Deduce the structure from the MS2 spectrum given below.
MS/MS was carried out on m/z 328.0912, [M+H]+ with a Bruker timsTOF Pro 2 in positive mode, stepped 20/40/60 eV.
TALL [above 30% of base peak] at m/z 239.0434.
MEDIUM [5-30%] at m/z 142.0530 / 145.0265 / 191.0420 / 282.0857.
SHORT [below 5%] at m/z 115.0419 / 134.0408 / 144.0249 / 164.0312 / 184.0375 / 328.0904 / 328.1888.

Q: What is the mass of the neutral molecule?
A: 327.0831
Q: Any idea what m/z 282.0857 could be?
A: C13H11F3N3O+
Q: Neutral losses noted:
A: CH2O2 (formic acid (or H2O + CO)) to 282.0857
Q: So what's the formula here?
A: C14H12F3N3O3
Q: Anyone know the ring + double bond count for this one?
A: 9
Q: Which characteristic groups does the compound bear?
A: carboxylic acid, amide, benzene ring, pyrazole, trifluoromethyl
Q: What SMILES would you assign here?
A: CC(NC(=O)c1ccn(-c2cccc(C(F)(F)F)c2)n1)C(=O)O
